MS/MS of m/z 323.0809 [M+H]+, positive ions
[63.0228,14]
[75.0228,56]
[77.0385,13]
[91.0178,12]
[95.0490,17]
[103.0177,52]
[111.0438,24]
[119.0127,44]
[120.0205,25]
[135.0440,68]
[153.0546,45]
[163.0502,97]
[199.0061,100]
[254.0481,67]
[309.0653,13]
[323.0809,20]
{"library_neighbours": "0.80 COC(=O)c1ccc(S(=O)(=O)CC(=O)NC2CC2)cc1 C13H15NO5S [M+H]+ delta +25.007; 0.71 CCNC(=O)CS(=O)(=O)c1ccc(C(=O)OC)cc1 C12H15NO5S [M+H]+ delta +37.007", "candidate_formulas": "C13H14N4O4S (+0.1 ppm), C13H20ClO5P (-0.2 ppm), C11H16FN2O6P (+1.9 ppm), C15H21Cl2FS (+3.5 ppm), C10H12F2N4O6 (+3.5 ppm); 48 CHNOPSFCl formulas within 5 ppm", "formula": "C13H14N4O4S", "fragments": "254.0481 C11H12NO4S+; 199.0061 C8H7O4S+; 135.0440 C8H7O2+", "diagnostic_ions": "77.0385 = phenyl", "rdbe": "9", "groups": "ester, methoxy, sulfonamide, benzene ring", "smiles": "COC(=O)c1ccc(S(=O)(=O)N2CC(n3ccnn3)C2)cc1", "instrument": "Orbitrap ID-X, MSn scans merged into one pseudo-MS2", "collision_energy": "NCE 20/30/40/60 merged"}
